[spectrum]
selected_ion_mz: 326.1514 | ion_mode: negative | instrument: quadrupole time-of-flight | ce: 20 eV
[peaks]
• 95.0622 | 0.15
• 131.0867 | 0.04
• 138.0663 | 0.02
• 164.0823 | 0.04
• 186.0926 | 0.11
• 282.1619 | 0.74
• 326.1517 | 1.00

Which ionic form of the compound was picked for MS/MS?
[M-H]-
Monoisotopic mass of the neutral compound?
327.1583
Elemental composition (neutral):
C18H21N3O3
Annotate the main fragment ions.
282.1619 C17H20N3O-; 186.0926 C12H12NO-; 95.0622 C5H7N2-
Structure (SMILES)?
CCn1ccc(C(=O)N2CCC(c3ccccc3C(=O)O)CC2)n1
Putative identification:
2-[1-(1-ethyl-1H-pyrazole-3-carbonyl)piperidin-4-yl]benzoic acid
